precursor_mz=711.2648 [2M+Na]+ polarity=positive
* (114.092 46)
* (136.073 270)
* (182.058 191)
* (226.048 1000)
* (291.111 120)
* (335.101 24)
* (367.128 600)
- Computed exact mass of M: 344.1372
- Elemental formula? C18H20N2O5
- Precursor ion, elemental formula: C36H40N4NaO10+
- Determine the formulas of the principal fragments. 226.048 C11H9NNaO3+, 182.058 C10H9NNaO+, 136.073 C6H11NNaO+
- Notes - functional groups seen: carboxylic acid; amide; methoxy; benzene ring; pyrrolidine
- Please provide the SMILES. O=C(c1nc(C)oc1-c1ccccc1)N1CCCC1(COC)C(=O)O
- Any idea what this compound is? 2-(methoxymethyl)-1-(2-methyl-5-phenyl-1,3-oxazole-4-carbonyl)pyrrolidine-2-carboxylic acid
- MS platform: Bruker timsTOF Pro 2
- Energy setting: 60 eV
- Collision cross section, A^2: 261.7
